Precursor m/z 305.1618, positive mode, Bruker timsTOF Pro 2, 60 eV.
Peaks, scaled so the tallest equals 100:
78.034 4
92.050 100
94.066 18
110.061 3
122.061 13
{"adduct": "[M+H]+", "formula": "C15H20N4O3", "name": "(2R,3S)-4-[(2-methoxypyridin-3-yl)methyl]-2-methyl-3-(3-methyl-1,2,4-oxadiazol-5-yl)morpholine", "smiles": "COc1ncccc1CN1CCOC(C)C1c1nc(C)no1"}
